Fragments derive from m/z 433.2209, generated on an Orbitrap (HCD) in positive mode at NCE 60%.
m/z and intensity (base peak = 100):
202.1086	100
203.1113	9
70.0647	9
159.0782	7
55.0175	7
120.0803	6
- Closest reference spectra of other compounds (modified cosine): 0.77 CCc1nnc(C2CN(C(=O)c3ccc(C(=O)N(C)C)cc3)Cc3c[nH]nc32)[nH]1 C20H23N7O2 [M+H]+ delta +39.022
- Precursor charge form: [M]+
- Best-fit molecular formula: C23H27N7O2
- Which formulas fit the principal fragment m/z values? 120.0803 C8H10N+; 70.0647 C4H8N+; 55.0175 C3H3O+
